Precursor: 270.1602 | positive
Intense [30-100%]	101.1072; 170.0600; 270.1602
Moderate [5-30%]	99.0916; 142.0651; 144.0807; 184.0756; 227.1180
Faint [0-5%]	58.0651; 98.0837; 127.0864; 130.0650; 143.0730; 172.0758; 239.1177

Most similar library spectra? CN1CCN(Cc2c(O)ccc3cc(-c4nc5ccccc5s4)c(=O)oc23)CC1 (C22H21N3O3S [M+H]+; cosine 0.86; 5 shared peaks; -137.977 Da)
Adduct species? [M+H]+
Candidate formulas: C16H19N3O (+0.4 ppm), C8H21ClFN7 (-0.7 ppm), C8H23N5O3S (+2.8 ppm), C13H20FN3O2 (-3.8 ppm)
Which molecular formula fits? C16H19N3O
Peak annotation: 227.1180 C14H15N2O+, 170.0600 C11H8NO+, 142.0651 C10H8N+, 101.1072 C5H13N2+, 99.0916 C5H11N2+
Assigned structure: CN1CCN(C(=O)Cc2cccc3ncccc23)CC1
Instrument: Orbitrap ID-X
Collision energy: NCE 30%
